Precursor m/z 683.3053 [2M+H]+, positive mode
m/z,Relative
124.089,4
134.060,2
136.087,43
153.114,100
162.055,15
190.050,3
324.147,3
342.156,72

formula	C17H19N5O3
smiles	O=C(CN1C(=O)COc2ccccc21)NCCc1nnc2n1CCC2
instrument	Bruker timsTOF Pro 2
collision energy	60 eV
ccs	240.7
